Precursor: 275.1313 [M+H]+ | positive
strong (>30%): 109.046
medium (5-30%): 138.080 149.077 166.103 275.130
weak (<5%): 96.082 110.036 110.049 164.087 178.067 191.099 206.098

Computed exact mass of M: 274.1230. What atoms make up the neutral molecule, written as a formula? C14H15FN4O. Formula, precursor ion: C14H16FN4O+. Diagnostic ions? 109.046 = fluorobenzyl. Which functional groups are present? amide, benzene ring, aryl fluoride. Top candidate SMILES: Cc1n[nH]nc1C(=O)N(Cc1ccccc1F)C1CC1. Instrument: Bruker timsTOF Pro 2. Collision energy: 20 eV.
